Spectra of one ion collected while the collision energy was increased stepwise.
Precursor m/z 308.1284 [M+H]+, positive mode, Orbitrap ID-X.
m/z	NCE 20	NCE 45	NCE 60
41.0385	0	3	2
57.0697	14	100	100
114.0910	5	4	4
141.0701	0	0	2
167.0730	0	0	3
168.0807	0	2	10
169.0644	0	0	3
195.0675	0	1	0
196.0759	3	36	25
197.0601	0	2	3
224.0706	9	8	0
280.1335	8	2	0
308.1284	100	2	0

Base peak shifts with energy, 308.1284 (C19H18NO3+) first, then 57.0697 (C4H9+) at the top of the ramp.
Q: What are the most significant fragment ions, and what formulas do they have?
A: 196.0759 C13H10NO+, 57.0697 C4H9+
Q: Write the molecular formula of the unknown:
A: C19H17NO3
Q: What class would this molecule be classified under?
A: Phenanthrenes and derivatives / Phenanthraquinones
Q: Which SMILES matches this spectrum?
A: CC(C)(C)C(=O)Nc1ccc2c(c1)C(=O)C(=O)c1ccccc1-2
